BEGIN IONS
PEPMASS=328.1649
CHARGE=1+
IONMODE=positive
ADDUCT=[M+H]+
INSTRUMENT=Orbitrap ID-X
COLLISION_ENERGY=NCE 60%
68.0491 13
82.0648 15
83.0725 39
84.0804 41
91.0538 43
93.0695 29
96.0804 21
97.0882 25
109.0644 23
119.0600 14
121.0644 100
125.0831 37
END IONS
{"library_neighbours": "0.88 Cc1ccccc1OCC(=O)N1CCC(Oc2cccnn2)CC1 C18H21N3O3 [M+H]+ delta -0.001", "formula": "C18H21N3O3", "precursor_ion": "C18H22N3O3+", "fragments": "121.0644 C8H9O+; 91.0538 C7H7+; 84.0804 C5H10N+", "diagnostic_ions": "84.0804 = tetrahydropyridinium (piperidine type)", "smiles": "Cc1ccccc1OCC(=O)N1CCCC(Oc2ccncn2)C1"}
